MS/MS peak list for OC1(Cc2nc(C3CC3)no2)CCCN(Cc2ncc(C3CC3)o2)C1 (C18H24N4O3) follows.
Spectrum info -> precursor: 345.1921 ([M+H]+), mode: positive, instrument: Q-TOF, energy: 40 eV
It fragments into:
M/Z | I | Ion
:-: | :-: | :-:
67.0553 | 12 | C5H7+
94.0657 | 4 | C6H8N+
95.0609 | 3 | C5H7N2+
96.0814 | 11 | C6H10N+
110.0608 | 2 | C6H8NO+
110.0970 | 13 | C7H12N+
112.0764 | 100 | C6H10NO+
122.0606 | 64 | C7H8NO+
126.0920 | 4 | C7H12NO+
136.0763 | 3 | C8H10NO+
151.0877 | 3 | C8H11N2O+
154.0873 | 3 | 
164.1190 | 8 | C9H14N3+
206.1295 | 11 | C11H16N3O+
218.1294 | 12 | C12H16N3O+
236.1402 | 67 | C12H18N3O2+
Collision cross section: 186.7
